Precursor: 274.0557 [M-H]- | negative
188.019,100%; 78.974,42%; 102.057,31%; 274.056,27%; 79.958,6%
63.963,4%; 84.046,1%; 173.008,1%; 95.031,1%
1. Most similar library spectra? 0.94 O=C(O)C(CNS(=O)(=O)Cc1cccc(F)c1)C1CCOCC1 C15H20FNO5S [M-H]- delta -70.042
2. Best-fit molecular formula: C11H14FNO4S
3. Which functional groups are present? carboxylic acid; sulfonamide; benzene ring; aryl fluoride
4. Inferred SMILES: O=C(O)CCCNS(=O)(=O)Cc1ccc(F)cc1
5. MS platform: Bruker timsTOF Pro 2
6. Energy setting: stepped 20/40/60 eV
7. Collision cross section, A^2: 155.5
